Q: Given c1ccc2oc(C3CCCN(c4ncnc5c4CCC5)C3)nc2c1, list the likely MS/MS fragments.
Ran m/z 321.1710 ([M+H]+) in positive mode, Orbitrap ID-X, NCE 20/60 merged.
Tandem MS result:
```text
321.171 ... 1000 (C19H21N4O+)
202.134 ... 111 (C12H16N3+)
186.091 ... 637 (C12H12NO+)
175.123 ... 209 (C11H15N2+)
174.103 ... 32 (C10H12N3+)
172.076 ... 29 (C11H10NO+)
171.068 ... 28
162.102 ... 42 (C9H12N3+)
160.075 ... 23 (C10H10NO+)
158.060 ... 33 (C10H8NO+)
148.087 ... 60 (C8H10N3+)
136.087 ... 67 (C7H10N3+)
132.080 ... 58 (C9H10N+)
121.076 ... 25 (C7H9N2+)
91.054 ... 30
70.065 ... 95 (C4H8N+)
```
